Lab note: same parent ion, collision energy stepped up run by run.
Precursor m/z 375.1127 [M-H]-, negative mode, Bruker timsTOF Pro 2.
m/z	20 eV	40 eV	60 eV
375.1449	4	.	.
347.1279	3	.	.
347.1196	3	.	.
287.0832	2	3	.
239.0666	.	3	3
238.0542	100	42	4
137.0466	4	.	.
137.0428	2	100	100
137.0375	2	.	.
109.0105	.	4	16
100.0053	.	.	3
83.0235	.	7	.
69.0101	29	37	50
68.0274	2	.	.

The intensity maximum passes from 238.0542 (C11H12NO3S-) at low energy to 137.0428 (C8H9S-) at high energy.
Note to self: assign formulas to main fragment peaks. 238.0542 C11H12NO3S-, 137.0428 C8H9S-, 109.0105 C6H5S-, 69.0101 C2HN2O-. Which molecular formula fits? C17H20N4O4S. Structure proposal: O=C(NCC(=O)N1CCOCC1c1ncon1)c1cc2c(s1)CCCC2.
